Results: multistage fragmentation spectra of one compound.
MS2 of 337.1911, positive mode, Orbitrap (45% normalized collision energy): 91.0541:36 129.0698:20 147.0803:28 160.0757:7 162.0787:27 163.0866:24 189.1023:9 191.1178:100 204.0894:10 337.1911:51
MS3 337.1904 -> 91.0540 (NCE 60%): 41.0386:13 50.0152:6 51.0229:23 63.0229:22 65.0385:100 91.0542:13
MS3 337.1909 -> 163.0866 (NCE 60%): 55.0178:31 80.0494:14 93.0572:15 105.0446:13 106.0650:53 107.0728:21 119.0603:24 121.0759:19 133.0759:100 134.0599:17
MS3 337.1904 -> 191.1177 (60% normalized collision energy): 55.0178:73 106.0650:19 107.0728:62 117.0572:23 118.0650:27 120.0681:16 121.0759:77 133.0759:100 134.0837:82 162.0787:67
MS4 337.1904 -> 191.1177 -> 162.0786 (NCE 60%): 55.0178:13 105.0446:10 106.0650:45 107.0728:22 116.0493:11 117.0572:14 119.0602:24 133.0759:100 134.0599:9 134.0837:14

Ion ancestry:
C21H25N2O2+ -(C14H18N2O2)-> C7H7+
C21H25N2O2+ -(C12H14O)-> C9H11N2O+
C21H25N2O2+ -(C10H10O)-> C11H15N2O+ -(C2H5)-> C9H10N2O+
1. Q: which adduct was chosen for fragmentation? [M+H]+
2. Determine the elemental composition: C21H24N2O2
3. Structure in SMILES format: CCN1C(=O)CCc2cc(NC(=O)CCCc3ccccc3)ccc21
